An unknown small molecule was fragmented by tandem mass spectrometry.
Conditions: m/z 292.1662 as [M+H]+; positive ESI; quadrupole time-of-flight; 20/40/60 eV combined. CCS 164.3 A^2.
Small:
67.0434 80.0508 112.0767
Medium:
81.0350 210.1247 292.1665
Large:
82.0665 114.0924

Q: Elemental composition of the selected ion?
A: C15H22N3O3+
Q: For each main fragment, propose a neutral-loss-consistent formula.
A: 210.1247 C10H16N3O2+, 114.0924 C6H12NO+, 82.0665 C5H8N+, 81.0350 C5H5O+
Q: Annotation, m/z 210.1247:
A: C10H16N3O2+
Q: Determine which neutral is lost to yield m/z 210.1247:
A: C5H6O
Q: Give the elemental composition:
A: C15H21N3O3
Q: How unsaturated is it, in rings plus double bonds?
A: 7
Q: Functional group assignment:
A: amide; methoxy; tertiary amine; nitrile; pyrrolidine; furan
Q: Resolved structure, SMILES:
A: COC1CC(C(=O)N(CCC#N)Cc2ccco2)N(C)C1
